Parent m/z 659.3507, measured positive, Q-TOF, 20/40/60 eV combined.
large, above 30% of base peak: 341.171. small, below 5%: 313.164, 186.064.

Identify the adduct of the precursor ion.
[2M+Na]+
MolecularFormula:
C15H22N6O2
Assign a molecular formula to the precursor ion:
C30H44N12NaO4+
Degrees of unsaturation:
8
Identify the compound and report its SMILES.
Cc1c(C(=O)N2CC(C)OCC2(C)C)nnn1-c1ccn(C)n1
